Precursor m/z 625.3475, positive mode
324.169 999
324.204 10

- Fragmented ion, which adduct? [2M+Na]+
- From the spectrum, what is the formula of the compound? C17H23N3O2
- MS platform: Bruker timsTOF Pro 2
- Which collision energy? 20 eV
- Collision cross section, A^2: 254.0
